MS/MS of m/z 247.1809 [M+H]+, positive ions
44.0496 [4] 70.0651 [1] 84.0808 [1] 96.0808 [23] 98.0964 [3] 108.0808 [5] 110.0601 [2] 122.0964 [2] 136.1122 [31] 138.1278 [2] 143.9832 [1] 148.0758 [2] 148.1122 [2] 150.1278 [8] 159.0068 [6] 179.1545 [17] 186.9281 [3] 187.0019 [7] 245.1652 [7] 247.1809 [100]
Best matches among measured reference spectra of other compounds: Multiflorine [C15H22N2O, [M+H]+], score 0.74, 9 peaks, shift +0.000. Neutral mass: 246.1732. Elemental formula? C15H22N2O. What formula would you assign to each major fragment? 179.1545 C11H19N2+, 150.1278 C10H16N+, 136.1122 C9H14N+, 108.0808 C7H10N+, 96.0808 C6H10N+. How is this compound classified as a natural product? Alkaloids; Lysine alkaloids; Quinolizidine alkaloids. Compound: Sophocarpine. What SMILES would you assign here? O=C1C=CCC2C3CCCN4CCCC(CN12)C34. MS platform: Orbitrap ID-X. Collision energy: merged NCE 20/60.
